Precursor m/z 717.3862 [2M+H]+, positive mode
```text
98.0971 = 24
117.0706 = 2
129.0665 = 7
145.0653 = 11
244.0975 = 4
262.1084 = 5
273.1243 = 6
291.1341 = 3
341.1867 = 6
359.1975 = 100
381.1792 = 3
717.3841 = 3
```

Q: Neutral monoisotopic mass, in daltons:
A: 358.1893
Q: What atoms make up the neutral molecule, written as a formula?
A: C20H26N2O4
Q: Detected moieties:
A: carboxylic acid; amide; lactam; benzene ring
Q: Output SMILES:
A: c1(CC(CNC(=O)C2CC(=O)N(C3CCCC3)C2)C(=O)O)ccccc1
Q: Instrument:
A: Bruker timsTOF Pro 2
Q: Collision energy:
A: 20/40/60 eV combined
Q: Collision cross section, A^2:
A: 260.1
